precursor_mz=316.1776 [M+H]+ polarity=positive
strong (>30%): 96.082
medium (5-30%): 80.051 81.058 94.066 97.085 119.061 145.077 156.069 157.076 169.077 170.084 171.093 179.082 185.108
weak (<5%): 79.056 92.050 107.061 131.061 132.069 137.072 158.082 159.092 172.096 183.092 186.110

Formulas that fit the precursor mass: C11H24F3N5S (-0.4 ppm), C16H21N5O2 (+2.5 ppm), C15H26ClN3O2 (-3.3 ppm), C13H25ClF3N3 (+4.5 ppm), C11H21F4N5O (+6.7 ppm); 23 CHNOPSFCl formulas within 10 ppm. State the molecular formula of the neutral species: C16H21N5O2. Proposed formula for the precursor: C16H22N5O2+. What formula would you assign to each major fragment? 185.108 C12H13N2+; 171.093 C11H11N2+; 169.077 C11H9N2+; 157.076 C10H9N2+; 156.069 C10H8N2+; 119.061 C7H7N2+; 96.082 C6H10N+; 94.066 C6H8N+. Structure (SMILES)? C1CN(CCC(=O)NC(N)=O)CCC1c1nc2ccccc2[nH]1. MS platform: Bruker timsTOF Pro 2. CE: 60 eV. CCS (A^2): 172.7.
